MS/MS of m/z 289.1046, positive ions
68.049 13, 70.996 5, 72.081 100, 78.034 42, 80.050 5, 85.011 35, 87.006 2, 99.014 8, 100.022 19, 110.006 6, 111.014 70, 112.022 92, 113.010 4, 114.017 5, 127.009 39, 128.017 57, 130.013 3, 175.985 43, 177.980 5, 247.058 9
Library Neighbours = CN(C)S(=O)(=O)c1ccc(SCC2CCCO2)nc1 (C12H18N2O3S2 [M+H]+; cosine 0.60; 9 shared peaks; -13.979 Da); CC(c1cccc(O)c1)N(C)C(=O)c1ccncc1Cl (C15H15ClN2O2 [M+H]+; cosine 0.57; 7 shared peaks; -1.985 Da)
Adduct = [M+H]+
Candidate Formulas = C14H15F3O3 (0.0 ppm), C12H20N2O2S2 (+2.4 ppm), C7H18FN4O5P (-8.9 ppm); 41 CHNOPSFCl formulas within 10 ppm
Formula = C12H20N2O2S2
Fragments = 112.022 C5H6NS+, 111.014 C5H5NS+, 72.081 C4H10N+
Groups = sulfonamide, thioether, pyridine
Smiles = CCN(CC)S(=O)(=O)c1ccc(SC(C)C)nc1
Instrument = Bruker timsTOF Pro 2
Collision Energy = 40 eV
Ccs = 167.4
